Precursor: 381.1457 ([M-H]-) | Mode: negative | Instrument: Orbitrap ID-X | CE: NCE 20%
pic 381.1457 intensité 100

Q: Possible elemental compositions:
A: C12H24FN6O5P (0.0 ppm), C21H22N2O5 (+0.3 ppm), C17H29F2O3PS (-3.5 ppm), C11H23FN8O4S (-4.5 ppm), C11H24Cl2N10O (+4.8 ppm); 56 CHNOPSFCl formulas within 5 ppm
Q: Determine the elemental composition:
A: C21H22N2O5
Q: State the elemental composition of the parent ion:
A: C21H21N2O5-
